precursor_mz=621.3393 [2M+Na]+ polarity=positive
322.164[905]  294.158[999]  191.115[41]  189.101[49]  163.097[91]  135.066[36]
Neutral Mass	299.1746
Formula	C16H21N5O
Precursor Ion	C32H42N10NaO2+
Fragments	322.164 C16H21N5NaO+
Smiles	O=C(CCCn1nnc(-c2ccccc2)n1)NCC1CCC1
Instrument	Bruker timsTOF Pro 2
Collision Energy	40 eV
Ccs	248.2
